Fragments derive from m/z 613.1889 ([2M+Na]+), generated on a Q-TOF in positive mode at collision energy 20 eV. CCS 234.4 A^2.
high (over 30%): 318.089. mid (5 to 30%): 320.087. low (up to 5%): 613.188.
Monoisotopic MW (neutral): 295.0991. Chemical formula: C13H17N3O3S.
